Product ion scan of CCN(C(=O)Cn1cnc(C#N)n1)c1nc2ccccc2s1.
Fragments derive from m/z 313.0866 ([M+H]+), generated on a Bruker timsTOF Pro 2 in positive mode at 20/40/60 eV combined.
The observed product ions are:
>30%: 219.0594 [C11H11N2OS+],191.0644 [C10H11N2S+],163.0333 [C8H7N2S+],136.0224 [C7H6NS+]
5-30%: 313.0874 [C14H13N6OS+],109.0117,179.0643 [C9H11N2S+],150.0290
